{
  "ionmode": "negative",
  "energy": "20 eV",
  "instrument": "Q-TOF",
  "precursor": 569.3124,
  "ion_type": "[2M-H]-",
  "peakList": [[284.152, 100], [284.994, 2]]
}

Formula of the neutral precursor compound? C15H19N5O
Key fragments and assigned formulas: 284.152 C15H18N5O-
